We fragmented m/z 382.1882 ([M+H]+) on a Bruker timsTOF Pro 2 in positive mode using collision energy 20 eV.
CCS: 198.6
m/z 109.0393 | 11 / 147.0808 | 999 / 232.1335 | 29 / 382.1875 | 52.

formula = C20H23N5O3
fragments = 147.0808 C10H11O+
name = 3-[5-(1-methyl-1H-pyrazol-4-yl)-1,2,4-oxadiazol-3-yl]-4-(4-propylbenzoyl)morpholine
smiles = CCCc1ccc(C(=O)N2CCOCC2c2noc(-c3cnn(C)c3)n2)cc1
